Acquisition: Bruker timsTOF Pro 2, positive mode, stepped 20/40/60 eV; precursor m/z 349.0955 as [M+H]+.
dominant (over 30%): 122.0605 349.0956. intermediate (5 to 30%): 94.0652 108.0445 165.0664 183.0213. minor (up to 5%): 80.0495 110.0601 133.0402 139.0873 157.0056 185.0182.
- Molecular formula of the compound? C17H17ClN2O4
- Total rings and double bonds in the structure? 10
- Groups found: amide; methoxy; benzene ring; pyridine; aryl chloride
- Tentative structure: c1c(CC(=O)NCc2ccc(OC)nc2)cc(Cl)c2c1OCCO2
